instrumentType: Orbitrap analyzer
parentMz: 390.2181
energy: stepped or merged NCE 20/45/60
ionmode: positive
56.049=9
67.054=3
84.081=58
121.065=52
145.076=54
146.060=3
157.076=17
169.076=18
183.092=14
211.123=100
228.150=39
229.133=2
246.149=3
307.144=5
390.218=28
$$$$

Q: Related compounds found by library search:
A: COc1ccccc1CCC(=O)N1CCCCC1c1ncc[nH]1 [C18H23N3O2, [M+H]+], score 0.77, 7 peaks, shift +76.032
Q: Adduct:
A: [M+H]+
Q: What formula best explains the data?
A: C24H27N3O2
Q: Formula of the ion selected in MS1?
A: C24H28N3O2+
Q: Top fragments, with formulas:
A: 211.123 C14H15N2+, 145.076 C9H9N2+, 84.081 C5H10N+
Q: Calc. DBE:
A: 13
Q: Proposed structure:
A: c1cc2ccccc2c(N(C(=O)CCc2ccc(OC)cc2)C2CCCNC2)n1
Q: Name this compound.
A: R-IMPP
